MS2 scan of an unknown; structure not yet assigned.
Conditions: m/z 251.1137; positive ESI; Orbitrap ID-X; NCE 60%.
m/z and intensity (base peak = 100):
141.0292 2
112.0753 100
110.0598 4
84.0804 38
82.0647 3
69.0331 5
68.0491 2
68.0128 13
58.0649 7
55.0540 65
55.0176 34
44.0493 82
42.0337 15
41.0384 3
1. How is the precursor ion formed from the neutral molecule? [M+H]+
2. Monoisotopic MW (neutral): 250.1066
3. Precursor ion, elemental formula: C11H15N4O3+
4. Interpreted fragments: 112.0753 C6H10NO+, 84.0804 C5H10N+, 68.0128 C3H2NO+, 58.0649 C3H8N+, 55.0540 C4H7+, 55.0176 C3H3O+, 44.0493 C2H6N+, 42.0337 C2H4N+
5. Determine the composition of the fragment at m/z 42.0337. C2H4N+
6. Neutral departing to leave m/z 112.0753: C5H5N3O2
7. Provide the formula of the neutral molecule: C11H14N4O3
8. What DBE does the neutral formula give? 7
9. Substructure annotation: amide; lactam; pyrimidine
10. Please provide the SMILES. c1nc(C(=O)NCC2CCN(C)C2=O)cc(=O)[nH]1
